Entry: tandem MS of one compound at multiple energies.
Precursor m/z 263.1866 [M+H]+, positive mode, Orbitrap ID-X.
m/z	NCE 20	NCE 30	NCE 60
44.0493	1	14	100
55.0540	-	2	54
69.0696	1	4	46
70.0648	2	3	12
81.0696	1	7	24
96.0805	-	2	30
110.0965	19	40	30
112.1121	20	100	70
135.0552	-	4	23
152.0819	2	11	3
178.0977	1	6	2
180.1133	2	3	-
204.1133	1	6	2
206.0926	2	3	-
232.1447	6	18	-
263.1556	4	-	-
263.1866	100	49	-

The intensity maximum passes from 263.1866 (C14H23N4O+) at low energy to 44.0493 (C2H6N+) at high energy.
1. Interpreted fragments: 232.1447 C13H18N3O+; 152.0819 C7H10N3O+; 135.0552 C7H7N2O+; 112.1121 C7H14N+; 110.0965 C7H12N+; 96.0805 C6H10N+; 81.0696 C6H9+; 70.0648 C4H8N+
2. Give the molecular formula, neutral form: C14H22N4O
3. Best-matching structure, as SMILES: CC1CC(NC(=O)c2ccnc(CN)c2)CCN1C
